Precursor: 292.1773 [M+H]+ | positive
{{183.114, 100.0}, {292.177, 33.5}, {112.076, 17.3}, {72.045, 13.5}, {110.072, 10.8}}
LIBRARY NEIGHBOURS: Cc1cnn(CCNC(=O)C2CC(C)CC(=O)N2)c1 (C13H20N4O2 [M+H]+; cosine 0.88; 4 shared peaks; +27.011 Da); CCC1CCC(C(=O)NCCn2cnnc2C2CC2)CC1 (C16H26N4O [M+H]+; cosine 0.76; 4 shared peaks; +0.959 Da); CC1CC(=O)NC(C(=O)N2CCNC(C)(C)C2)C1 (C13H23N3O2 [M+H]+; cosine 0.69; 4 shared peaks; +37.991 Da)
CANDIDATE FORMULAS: C14H21N5O2 (+1.7 ppm), C11H22FN5O3 (-2.2 ppm), C13H26ClN3O2 (-4.6 ppm), C9H21F4N5O (+6.2 ppm), C13H25NO6 (+6.3 ppm); 9 CHNOPSFCl formulas within 10 ppm
FORMULA: C14H21N5O2
SMILES: CC1CC(=O)NC(C(=O)NCCn2cnnc2C2CC2)C1
NAME: (2S,4S)-N-[2-(3-cyclopropyl-4H-1,2,4-triazol-4-yl)ethyl]-4-methyl-6-oxopiperidine-2-carboxamide
INSTRUMENT: Bruker timsTOF Pro 2
COLLISION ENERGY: 20 eV
CCS: 163.1
